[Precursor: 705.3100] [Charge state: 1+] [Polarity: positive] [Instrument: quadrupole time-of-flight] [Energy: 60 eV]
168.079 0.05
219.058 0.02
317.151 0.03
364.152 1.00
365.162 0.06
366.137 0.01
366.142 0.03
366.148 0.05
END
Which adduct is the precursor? [2M+Na]+. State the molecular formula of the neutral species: C16H27N3OS2. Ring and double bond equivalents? 5. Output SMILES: CCc1nc(CCNC(=O)N(C)C2CCC(SC)C2)sc1C.
